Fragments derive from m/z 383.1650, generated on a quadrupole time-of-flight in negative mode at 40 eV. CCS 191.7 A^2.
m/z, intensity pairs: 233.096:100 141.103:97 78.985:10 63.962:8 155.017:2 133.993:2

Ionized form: [M+HCOO]-
What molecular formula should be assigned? C17H26N2O3S
Q: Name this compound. 4-methyl-N-[2-(2-phenylethanesulfonyl)ethyl]piperidine-1-carboxamide
Proposed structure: CC1CCN(C(=O)NCCS(=O)(=O)CCc2ccccc2)CC1
